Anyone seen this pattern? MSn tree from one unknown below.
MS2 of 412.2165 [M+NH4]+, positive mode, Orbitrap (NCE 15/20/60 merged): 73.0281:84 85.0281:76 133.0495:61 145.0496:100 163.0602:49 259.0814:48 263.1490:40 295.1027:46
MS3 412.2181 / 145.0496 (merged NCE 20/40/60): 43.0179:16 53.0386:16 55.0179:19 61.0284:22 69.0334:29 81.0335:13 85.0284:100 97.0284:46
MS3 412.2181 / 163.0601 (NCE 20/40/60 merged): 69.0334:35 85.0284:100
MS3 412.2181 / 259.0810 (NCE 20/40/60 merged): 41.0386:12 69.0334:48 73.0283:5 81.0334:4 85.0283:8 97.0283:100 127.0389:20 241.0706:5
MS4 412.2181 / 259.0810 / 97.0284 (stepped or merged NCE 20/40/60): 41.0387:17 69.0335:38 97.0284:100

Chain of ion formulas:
C17H34NO10+, minus C11H25NO6 gives C6H9O4+
C17H34NO10+, minus C11H23NO5 gives C6H11O5+
C17H34NO10+, minus C6H19NO3 gives C11H15O7+, minus C6H10O5 gives C5H5O2+
FORMULA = C17H30O10
SMILES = CCC=CCCOC1OC(COC2OCC(O)C(O)C2O)C(O)C(O)C1O
NAME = (Z)-3-Hexenylvicianoside
